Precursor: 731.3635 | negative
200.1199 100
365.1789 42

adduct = [2M-H]-
formula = C21H23FN4O
fragments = 365.1789 C21H22FN4O-
smiles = CC(NC(=O)N1CCC(c2nc3ccccc3[nH]2)CC1)c1ccc(F)cc1
instrument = Bruker timsTOF Pro 2
collision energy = 20/40/60 eV combined
ccs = 266.5
